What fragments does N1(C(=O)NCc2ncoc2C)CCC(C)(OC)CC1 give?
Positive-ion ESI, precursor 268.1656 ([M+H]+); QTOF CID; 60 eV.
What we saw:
m/z 67.043, Int. 7 C4H5N+ / m/z 69.034, Int. 23 C4H5O+ / m/z 69.071, Int. 5 C5H9+ / m/z 70.066, Int. 11 C4H8N+ / m/z 77.039, Int. 19 C6H5+ /
m/z 79.055, Int. 42 C6H7+ / m/z 80.050, Int. 6 C5H6N+ / m/z 81.059, Int. 6 C5H7N+ / m/z 81.070, Int. 21 C6H9+ / m/z 82.066, Int. 81 C5H8N+ /
m/z 83.074, Int. 5 C5H9N+ / m/z 88.040, Int. 15 / m/z 94.066, Int. 7 C6H8N+ / m/z 96.045, Int. 100 C5H6NO+ / m/z 96.081, Int. 24 C6H10N+ /
m/z 98.096, Int. 9 C6H12N+
